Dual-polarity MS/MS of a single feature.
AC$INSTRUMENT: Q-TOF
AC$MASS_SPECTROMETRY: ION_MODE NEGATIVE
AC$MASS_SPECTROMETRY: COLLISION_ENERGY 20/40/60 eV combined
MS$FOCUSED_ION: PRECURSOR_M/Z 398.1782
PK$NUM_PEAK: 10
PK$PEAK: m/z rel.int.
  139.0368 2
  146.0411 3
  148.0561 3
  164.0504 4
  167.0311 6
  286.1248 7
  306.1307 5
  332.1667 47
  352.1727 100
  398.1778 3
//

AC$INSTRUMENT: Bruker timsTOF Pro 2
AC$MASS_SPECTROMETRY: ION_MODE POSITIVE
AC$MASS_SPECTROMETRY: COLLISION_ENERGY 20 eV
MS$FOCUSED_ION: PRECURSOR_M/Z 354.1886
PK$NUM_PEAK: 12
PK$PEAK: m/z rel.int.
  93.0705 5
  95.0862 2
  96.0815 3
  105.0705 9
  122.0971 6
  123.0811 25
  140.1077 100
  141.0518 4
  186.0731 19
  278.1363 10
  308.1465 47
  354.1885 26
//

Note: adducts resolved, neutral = 353.1800 from 398.1782 as [M+HCOO]-; 353.1813 from 354.1886 as [M+H]+.
formula	C19H25F2NO3
fragments	from the [M+HCOO]- precursor, 352.1727 C19H24F2NO3-; 332.1667 C19H23FNO3-; 306.1307 C17H18F2NO2-; 286.1248 C17H17FNO2-; 167.0311 C9H5F2O-
smiles	CCOC1CC(NC(=O)CCc2cc(F)ccc2F)C12CCOCC2
